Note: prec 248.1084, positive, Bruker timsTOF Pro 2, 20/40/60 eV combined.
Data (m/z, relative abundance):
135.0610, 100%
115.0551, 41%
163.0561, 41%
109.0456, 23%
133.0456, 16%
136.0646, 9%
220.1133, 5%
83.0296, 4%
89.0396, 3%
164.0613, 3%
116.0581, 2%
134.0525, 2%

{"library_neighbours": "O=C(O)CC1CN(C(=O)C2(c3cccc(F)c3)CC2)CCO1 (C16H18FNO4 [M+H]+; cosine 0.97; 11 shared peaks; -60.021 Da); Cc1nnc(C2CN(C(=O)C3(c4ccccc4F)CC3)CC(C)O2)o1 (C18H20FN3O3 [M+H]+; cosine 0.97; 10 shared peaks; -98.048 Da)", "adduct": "[M+H-H2O]+", "neutral_mass": "265.1114", "formula": "C14H16FNO3", "fragments": "220.1133 C13H15FNO+, 163.0561 C10H8FO+, 135.0610 C9H8F+, 133.0456 C9H6F+, 109.0456 C7H6F+", "neutral_losses": "CO (carbon monoxide) to 220.1133", "rdbe": "7", "smiles": "CCN(CC(=O)O)C(=O)C1(c2ccccc2F)CC1"}
